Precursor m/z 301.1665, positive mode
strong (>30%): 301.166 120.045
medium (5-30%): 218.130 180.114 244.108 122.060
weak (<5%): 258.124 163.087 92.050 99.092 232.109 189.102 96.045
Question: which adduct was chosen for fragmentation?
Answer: [M+H]+
Question: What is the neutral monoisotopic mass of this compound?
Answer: 300.1586
Question: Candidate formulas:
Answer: C16H20N4O2 (+2.0 ppm), C16H28OS2 (+3.6 ppm), C11H20F4N4O (+6.3 ppm), C8H25ClN8S (-6.4 ppm), C12H26ClFN2O3 (-7.9 ppm); 25 CHNOPSFCl formulas within 10 ppm
Question: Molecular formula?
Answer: C16H20N4O2
Question: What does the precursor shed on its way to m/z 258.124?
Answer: C2H5N
Question: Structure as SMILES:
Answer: Cc1ccc(C(=O)N2CCN(Cc3cc(C)no3)CC2)cn1
Question: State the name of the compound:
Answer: 1-[(3-methyl-1,2-oxazol-5-yl)methyl]-4-(6-methylpyridine-3-carbonyl)piperazine
Question: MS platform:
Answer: Bruker timsTOF Pro 2
Question: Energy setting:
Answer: 20 eV
Question: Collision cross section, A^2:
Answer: 166.2
